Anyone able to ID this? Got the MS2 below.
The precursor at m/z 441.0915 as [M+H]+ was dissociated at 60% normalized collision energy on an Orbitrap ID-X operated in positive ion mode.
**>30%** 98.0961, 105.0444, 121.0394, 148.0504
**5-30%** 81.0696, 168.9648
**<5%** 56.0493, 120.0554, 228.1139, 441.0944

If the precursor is [M+H]+, then M = 441.0915 - 1.0073 = 440.0842 Da.
Elemental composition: C21H21BrN4O2, -1.3 ppm, RDBE 13.
Peak-by-peak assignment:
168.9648 C7H6Br+, loss of C14H16N4O2
148.0504 C7H6N3O+, loss of C14H16BrNO
98.0961 C6H12N+, loss of C15H10BrN3O2
81.0696 C6H9+, loss of C15H13BrN4O2
Possible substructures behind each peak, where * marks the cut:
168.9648 *Cc1ccccc1Br
148.0504 *c1nc(-c2ccncc2)no1
98.0961 *NC1(*)CCCCC1
81.0696 *C1(*)CCCCC1
In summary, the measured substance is O=C(Cc1ccccc1Br)NC1(c2nc(-c3ccncc3)no2)CCCCC1, of composition C21H21BrN4O2.
